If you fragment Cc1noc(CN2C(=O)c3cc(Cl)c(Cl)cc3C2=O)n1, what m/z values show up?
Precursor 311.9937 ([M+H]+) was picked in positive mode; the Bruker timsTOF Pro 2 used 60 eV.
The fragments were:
TALL [>30%] at m/z 108.9844 [C6H2Cl+]; 144.9612 [C6H3Cl2+]; 171.9500 [C7H2Cl2O+]; 172.9577 [C7H3Cl2O+]; 197.9559; 200.9511 [C8H3Cl2O2+].
Ion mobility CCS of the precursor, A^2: 164.2
